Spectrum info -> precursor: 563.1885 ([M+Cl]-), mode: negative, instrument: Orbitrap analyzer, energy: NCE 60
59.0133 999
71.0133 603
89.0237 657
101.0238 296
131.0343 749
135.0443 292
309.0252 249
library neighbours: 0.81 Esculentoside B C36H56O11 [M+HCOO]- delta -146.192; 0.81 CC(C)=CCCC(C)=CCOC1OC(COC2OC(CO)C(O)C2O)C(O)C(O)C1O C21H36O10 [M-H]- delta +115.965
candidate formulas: C18H32F4N10S2 (+0.4 ppm), C25H36O12 (-3.0 ppm), C18H35F2N8O4PS (-3.2 ppm); 193 CHNOPSFCl formulas within 5 ppm
formula: C25H36O12
fragments: 131.0343 C5H7O4-, 89.0237 C3H5O3-, 59.0133 C2H3O2-
diagnostic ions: 59.0133 = acetate or sugar cross-ring ion
smiles: OCC=CC#CC#CC=CCCC(CCO)OC1OC(CO)C(O)C(O)C1OC1OCC(O)C(O)C1O
name: Coreoside b
